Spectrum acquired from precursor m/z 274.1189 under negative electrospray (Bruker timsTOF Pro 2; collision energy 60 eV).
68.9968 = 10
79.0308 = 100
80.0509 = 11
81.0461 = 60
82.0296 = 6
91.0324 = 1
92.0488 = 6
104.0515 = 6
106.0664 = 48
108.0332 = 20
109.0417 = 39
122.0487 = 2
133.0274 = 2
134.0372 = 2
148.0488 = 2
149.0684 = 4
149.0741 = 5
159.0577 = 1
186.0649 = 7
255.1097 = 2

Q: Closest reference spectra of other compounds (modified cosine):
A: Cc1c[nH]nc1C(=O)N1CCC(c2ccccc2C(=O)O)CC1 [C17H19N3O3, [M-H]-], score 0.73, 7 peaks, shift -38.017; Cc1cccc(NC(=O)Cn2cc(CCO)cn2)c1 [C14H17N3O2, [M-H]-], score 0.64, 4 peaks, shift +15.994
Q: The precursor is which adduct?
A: [M-H]-
Q: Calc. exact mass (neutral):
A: 275.1245
Q: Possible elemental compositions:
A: C10H21F3NO2P (-0.1 ppm), C8H18N7O2P (+0.8 ppm), C12H19F2N3S (-2.2 ppm), C12H16F3N3O (+5.9 ppm); 16 CHNOPSFCl formulas within 10 ppm
Q: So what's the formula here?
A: C12H16F3N3O
Q: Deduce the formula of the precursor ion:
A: C12H15F3N3O-
Q: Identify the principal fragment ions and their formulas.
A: 109.0417 C5H5N2O-, 106.0664 C7H8N-, 81.0461 C4H5N2-
Q: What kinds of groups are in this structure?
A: amide, piperidine, pyrazole, trifluoromethyl
Q: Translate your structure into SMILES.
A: Cc1c[nH]nc1C(=O)N1CCC(CC(F)(F)F)CC1
